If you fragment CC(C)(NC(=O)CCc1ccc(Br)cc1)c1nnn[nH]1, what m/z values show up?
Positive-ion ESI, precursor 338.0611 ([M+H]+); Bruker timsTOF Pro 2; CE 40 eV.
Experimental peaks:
high [> 30 %]: 168.965,111.067,182.981,104.063
mid [5–30 %]: 83.061,103.054
